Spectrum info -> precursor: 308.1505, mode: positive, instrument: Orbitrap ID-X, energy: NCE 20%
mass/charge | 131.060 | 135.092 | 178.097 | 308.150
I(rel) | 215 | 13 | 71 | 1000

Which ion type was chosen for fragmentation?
[M+H]+
Determine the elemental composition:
C17H17N5O
Assign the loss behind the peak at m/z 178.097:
C8H6N2
Structure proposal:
Cc1cc(C(=O)NCc2nc3ccccc3[nH]2)nc(C2CC2)n1
